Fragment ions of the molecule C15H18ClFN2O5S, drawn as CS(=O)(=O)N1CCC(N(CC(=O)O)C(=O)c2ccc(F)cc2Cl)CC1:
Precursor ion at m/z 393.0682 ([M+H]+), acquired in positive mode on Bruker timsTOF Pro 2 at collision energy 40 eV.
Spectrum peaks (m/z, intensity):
[84.082, 4] "C5H10N+"
[128.991, 8] "C6H3ClF+"
[156.986, 100]
[162.059, 4] "C6H12NO2S+"
Collision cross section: 181.1
